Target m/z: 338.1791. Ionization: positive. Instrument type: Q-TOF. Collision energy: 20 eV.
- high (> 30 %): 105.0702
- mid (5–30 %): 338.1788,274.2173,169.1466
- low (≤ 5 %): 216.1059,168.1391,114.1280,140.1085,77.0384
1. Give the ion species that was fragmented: [M+H]+
2. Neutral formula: C18H27NO3S
3. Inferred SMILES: Cc1ccccc1CS(=O)(=O)C(C)C(=O)N1CC(C)CC(C)C1
